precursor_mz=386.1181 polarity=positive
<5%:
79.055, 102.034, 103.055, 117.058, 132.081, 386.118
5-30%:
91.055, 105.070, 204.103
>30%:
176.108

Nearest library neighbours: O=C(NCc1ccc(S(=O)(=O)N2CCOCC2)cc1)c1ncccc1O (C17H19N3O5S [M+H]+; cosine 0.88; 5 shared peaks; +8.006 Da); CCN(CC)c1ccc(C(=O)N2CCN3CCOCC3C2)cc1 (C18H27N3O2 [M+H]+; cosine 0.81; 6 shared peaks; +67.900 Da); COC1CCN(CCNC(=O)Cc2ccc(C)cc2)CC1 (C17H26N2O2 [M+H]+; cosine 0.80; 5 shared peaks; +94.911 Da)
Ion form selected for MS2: [M+H]+
Empirical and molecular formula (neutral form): C19H19N3O4S
Assigned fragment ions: 204.103 C12H14NO2+; 176.108 C11H14NO+; 91.055 C7H7+
Give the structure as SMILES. N1(C(=O)C(NS(=O)(=O)c2cccc(C#N)c2)c2ccccc2)CCOCC1
Instrument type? Bruker timsTOF Pro 2
CE: stepped 20/40/60 eV
CCS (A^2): 187.0
